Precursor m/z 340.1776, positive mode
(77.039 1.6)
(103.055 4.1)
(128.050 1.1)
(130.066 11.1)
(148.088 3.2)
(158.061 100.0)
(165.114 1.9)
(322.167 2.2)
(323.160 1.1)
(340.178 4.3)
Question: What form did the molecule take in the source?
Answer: [M+H]+
Question: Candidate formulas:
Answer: C15H30FNO2S2 (+0.4 ppm), C18H21N5O2 (+2.4 ppm), C10H25N7O4S (+4.3 ppm), C15H25N5O2S (-7.6 ppm), C11H26FN7S2 (+8.3 ppm); 33 CHNOPSFCl formulas within 10 ppm
Question: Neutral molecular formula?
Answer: C18H21N5O2
Question: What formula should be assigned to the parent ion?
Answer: C18H22N5O2+
Question: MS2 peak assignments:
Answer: 158.061 C10H8NO+; 148.088 C8H10N3+; 130.066 C9H8N+
Question: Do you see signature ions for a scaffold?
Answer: 130.066 = indolylmethyl (quinolinium)
Question: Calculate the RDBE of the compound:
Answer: 11
Question: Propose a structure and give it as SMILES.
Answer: Cn1cc(C(=O)NCC2CC(c3nnc[nH]3)CC2O)c2ccccc21
Question: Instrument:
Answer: Bruker timsTOF Pro 2
Question: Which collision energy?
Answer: 20/40/60 eV combined
Question: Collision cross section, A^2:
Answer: 184.7
